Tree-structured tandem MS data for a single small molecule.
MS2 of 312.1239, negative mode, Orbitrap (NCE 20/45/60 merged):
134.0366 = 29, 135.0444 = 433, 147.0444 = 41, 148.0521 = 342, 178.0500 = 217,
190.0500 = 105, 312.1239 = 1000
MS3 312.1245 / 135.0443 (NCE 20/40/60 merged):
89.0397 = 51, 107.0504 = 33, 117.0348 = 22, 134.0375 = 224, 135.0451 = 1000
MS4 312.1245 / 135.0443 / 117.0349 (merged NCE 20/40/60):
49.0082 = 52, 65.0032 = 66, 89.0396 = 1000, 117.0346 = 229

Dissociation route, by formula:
C18H18NO4-, minus C10H11NO2 gives C8H7O2-, minus H2O gives C8H5O-
What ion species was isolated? [M-H]-
Q: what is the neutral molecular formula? C18H19NO4
Predicted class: Benzenoids / Phenols
Annotation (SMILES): COc1ccc(CCNC(=O)C=Cc2ccc(O)c(O)c2)cc1
Compound: N-Caffeoyl O-methyltyramine
